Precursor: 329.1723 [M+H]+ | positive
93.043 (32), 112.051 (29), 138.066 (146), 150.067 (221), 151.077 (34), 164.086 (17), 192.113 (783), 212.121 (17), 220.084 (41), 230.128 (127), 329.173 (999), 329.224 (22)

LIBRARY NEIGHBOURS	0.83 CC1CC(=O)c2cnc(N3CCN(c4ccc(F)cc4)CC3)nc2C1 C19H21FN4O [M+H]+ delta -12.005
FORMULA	C16H20N6O2
FRAGMENTS	192.113 C10H14N3O+; 150.067 C7H8N3O+; 138.066 C6H8N3O+
SMILES	Cc1ccnc(C(=O)N2CCC(C3CC3)C2c2n[nH]c(=O)n2C)n1
NAME	3-[3-cyclopropyl-1-(4-methylpyrimidine-2-carbonyl)pyrrolidin-2-yl]-4-methyl-4,5-dihydro-1H-1,2,4-triazol-5-one
INSTRUMENT	Bruker timsTOF Pro 2
COLLISION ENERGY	20 eV
CCS	178.8
